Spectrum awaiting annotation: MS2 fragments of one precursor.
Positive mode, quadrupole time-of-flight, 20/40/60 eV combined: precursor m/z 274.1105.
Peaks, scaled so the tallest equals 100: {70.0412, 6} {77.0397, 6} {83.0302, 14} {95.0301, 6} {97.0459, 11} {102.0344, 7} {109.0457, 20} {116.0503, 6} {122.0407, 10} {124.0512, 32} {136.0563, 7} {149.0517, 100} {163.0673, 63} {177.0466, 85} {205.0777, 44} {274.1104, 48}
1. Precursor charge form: [M+H]+
2. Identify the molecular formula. C13H12FN5O
3. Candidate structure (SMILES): Cc1ccc(-c2noc(CCn3cncn3)n2)c(F)c1
